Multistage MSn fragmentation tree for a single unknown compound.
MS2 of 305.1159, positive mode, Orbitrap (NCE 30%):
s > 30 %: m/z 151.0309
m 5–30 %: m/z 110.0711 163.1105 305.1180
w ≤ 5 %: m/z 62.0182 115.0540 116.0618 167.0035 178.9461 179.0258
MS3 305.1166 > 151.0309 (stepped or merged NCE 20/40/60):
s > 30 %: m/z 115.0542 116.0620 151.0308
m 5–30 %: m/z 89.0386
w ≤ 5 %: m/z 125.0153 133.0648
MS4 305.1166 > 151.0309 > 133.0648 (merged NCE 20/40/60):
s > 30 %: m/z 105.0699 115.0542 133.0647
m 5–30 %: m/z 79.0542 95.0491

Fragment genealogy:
C15H18ClN4O+ -(C6H10N4O)-> C9H8Cl+
What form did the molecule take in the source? [M+H]+
Molecular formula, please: C15H17ClN4O
Which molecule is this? 1-(4-chlorophenyl)-N-[(4,5-dimethyl-4H-1,2,4-triazol-3-yl)methyl]cyclopropane-1-carboxamide
Resolved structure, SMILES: Cc1nnc(CNC(=O)C2(c3ccc(Cl)cc3)CC2)n1C
